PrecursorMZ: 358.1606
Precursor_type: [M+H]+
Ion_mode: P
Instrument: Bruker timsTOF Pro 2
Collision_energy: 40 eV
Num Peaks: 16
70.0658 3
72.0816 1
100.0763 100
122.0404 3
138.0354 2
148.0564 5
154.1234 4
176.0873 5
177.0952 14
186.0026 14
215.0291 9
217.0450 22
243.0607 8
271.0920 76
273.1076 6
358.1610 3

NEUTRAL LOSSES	C4H9NO (morpholine) to 271.0920
FORMULA	C16H24FN3O3S
SMILES	CNS(=O)(=O)c1ccc(N2CCC(CN3CCOCC3)C2)c(F)c1
